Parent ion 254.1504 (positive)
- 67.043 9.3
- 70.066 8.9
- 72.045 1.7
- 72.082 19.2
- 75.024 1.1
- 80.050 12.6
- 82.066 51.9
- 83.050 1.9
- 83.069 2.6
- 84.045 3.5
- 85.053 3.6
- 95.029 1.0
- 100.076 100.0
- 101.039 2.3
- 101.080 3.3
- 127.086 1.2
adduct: [M+H]+
formula: C12H19N3O3
fragments: 100.076 C5H10NO+, 82.066 C5H8N+, 80.050 C5H6N+, 72.082 C4H10N+, 67.043 C4H5N+
smiles: Cc1cc(CN(C)C(=O)C2NCCOC2C)no1
instrument: Bruker timsTOF Pro 2
collision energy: 60 eV
ccs: 155.6
